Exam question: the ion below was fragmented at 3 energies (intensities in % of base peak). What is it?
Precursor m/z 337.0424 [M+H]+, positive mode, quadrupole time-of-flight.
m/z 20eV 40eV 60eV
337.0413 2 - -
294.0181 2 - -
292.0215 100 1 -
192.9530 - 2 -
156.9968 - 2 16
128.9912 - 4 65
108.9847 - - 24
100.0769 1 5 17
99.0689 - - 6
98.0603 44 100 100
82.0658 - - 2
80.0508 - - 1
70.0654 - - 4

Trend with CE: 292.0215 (C11H12ClFNO3S+) dominant early, 98.0603 (C5H8NO+) dominant late.
fragments: 292.0215 C11H12ClFNO3S+, 100.0769 C5H10NO+, 98.0603 C5H8NO+
formula: C12H14ClFN2O4S
smiles: CC1OCCN(S(=O)(=O)c2ccc(F)c(Cl)c2)C1C(N)=O
name: (2R,3S)-4-(3-chloro-4-fluorobenzenesulfonyl)-2-methylmorpholine-3-carboxamide
